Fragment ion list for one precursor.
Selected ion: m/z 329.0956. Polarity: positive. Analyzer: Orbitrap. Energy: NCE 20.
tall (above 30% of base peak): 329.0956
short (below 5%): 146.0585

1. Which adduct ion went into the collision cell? [M+H]+
2. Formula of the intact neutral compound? C15H10F2N6O
3. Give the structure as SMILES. O=c1n(Cc2ccc(F)c(F)c2)nc2c(-n3ccnc3)nccn12
